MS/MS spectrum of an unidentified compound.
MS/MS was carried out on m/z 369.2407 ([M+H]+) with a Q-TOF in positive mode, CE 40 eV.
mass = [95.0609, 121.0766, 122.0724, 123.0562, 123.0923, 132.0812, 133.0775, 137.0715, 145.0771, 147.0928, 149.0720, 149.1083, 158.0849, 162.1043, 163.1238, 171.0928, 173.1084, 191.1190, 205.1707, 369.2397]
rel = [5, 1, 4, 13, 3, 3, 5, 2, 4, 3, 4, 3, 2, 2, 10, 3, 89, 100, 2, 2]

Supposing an [M+H]+ ion, M works out to 369.2407 - 1.0073 = 368.2334 Da.
Candidates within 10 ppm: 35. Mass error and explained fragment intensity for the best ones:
C17H29FN6O2 -0.5 ppm, 99%
C18H33N4O2P -1.9 ppm, 99%
C20H28N6O +2.6 ppm, 100%
C17H32N6OS -6.5 ppm, 99%
Chosen: C20H28N6O. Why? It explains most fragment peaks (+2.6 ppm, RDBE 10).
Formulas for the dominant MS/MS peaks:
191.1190 C11H15N2O+, loss of C9H14N4
173.1084 C11H13N2+, loss of C9H16N4O
163.1238 C10H15N2+, loss of C10H14N4O
133.0775 C8H9N2+, loss of C12H20N4O
123.0562 C6H7N2O+, loss of C14H22N4
122.0724 C6H8N3+, loss of C14H21N3O
95.0609 C5H7N2+, loss of C15H22N4O
Substructure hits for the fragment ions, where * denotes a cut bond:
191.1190 *C(=O)c1cn(C)nc1C1CCCCC1
163.1238 *c1cn(C)nc1C1CCCCC1
The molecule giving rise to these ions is C1CC1n1c(CNC(=O)c2cn(C)nc2C2CCCCC2)nnc1C1CC1 (C20H28N6O).
